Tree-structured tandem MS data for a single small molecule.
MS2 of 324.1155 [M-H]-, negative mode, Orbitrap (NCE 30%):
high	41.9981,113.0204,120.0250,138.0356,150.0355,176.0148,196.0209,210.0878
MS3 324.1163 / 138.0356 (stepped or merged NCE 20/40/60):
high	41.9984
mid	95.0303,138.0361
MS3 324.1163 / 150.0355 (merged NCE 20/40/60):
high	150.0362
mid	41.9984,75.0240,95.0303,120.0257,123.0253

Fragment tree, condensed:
C15H16F2N3O3-, minus C8H11FN2O2 gives C7H5FNO-
Q: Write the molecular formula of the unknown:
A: C15H17F2N3O3
Q: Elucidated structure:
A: O=C(NCC(=O)N1CC(=O)N(C)C(C)C1)c1ccc(F)cc1F
